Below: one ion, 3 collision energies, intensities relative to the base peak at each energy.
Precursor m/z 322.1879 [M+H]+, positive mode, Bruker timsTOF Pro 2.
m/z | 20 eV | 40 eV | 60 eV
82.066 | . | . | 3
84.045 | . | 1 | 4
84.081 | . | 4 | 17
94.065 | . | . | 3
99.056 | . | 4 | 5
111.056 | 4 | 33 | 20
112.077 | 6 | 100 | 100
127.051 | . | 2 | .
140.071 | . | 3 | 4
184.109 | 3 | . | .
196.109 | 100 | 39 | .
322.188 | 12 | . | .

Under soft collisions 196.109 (C9H14N3O2+) leads; under hard collisions 112.077 (C6H10NO+) leads.
Fragments	196.109 C9H14N3O2+; 112.077 C6H10NO+; 111.056 C5H7N2O+; 84.081 C5H10N+
Formula	C15H23N5O3
Smiles	Cc1nnc(C2CN(Cc3noc(C(C)(C)C)n3)CC(C)O2)o1
